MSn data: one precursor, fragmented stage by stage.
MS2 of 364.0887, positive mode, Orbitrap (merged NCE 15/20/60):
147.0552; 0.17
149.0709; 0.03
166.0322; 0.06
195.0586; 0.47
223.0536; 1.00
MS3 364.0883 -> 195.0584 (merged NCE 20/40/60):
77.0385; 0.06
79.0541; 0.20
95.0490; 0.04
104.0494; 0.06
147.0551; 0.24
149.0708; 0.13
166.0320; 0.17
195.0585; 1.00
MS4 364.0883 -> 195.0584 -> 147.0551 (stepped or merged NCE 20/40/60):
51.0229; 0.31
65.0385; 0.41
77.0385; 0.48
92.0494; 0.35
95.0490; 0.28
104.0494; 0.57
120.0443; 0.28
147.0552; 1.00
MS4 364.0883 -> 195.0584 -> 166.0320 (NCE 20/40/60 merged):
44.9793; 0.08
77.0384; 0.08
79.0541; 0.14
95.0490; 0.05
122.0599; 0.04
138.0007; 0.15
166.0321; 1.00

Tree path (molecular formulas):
C17H19ClN3O2S+ -(C8H8ClNO)-> C9H11N2OS+ -(CH4S)-> C8H7N2O+
C17H19ClN3O2S+ -(C8H8ClNO)-> C9H11N2OS+ -(CH3N)-> C8H8NOS+
Ionized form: [M+H]+
What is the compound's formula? C17H18ClN3O2S
Structure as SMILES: Cc1c(Cl)cccc1NC(=O)CSc1nc(=O)[nH]c2c1CCCC2
